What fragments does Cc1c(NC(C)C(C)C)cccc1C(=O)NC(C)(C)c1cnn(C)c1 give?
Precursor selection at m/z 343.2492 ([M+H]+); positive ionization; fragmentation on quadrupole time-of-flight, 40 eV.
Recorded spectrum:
# Dominant (>30%)
123.092
# Intermediate (5-30%)
83.061,95.061,108.081
CCS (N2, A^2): 201.8
